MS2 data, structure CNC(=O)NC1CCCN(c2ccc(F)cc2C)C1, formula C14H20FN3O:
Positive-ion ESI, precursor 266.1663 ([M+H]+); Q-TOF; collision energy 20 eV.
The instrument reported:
266.1669/51|235.1250/34|209.1456/16|192.1189/100|177.0955/2|141.1030/4
